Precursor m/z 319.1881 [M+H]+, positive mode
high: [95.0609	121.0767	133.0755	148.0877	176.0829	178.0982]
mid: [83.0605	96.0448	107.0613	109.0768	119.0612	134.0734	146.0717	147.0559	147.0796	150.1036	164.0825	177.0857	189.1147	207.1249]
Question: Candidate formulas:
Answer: C15H22N6O2 (+1.3 ppm), C14H27ClN4O2 (-4.5 ppm), C17H28F2OS (-6.5 ppm), C17H31ClOS (+7.6 ppm), C16H31O2PS (+8.1 ppm); 24 CHNOPSFCl formulas within 10 ppm
Question: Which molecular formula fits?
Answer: C15H22N6O2
Question: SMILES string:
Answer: CCCc1noc(CNC2CC(=O)N(C)C2c2ccnn2C)n1
Question: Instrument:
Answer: Bruker timsTOF Pro 2
Question: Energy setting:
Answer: 40 eV
Question: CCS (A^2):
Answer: 176.8
